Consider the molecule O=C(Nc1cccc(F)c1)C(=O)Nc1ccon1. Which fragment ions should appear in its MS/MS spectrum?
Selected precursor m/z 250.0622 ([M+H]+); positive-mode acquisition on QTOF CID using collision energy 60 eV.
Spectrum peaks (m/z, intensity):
69.0098:0.389 C2HN2O+, 74.0163:0.235, 75.0234:0.665 C6H3+, 77.0399:0.135, 79.0557:0.142, 83.0301:0.864, 89.0393:0.137, 91.0548:0.247, 95.0298:1.000 C6H4F+, 110.0409:0.294 C6H5FN+, 111.0195:0.348, 116.0504:0.476
Collision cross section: 156.0
